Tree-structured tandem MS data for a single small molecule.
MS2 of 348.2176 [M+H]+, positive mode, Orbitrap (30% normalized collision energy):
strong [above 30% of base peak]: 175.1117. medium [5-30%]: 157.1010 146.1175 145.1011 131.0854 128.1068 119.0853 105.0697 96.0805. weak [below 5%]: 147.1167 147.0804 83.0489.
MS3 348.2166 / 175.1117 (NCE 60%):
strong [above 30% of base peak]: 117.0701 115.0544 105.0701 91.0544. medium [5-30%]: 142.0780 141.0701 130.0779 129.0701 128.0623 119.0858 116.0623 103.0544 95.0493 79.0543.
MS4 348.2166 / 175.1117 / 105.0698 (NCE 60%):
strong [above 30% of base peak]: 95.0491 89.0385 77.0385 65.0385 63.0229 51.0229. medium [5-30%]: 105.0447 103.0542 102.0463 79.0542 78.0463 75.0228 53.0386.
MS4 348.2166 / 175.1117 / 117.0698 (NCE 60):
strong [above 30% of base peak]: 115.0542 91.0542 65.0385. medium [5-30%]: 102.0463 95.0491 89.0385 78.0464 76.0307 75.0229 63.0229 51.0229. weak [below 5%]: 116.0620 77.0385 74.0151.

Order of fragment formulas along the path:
C20H30NO4+, minus C8H15NO3 gives C12H15O+, minus C4H6O gives C8H9+
C20H30NO4+, minus C8H15NO3 gives C12H15O+, minus C3H6O gives C9H9+
Formula	C20H29NO4
Smiles	COCC1(O)CCN(C(=O)C2(c3ccc(C)cc3)CCOCC2)CC1
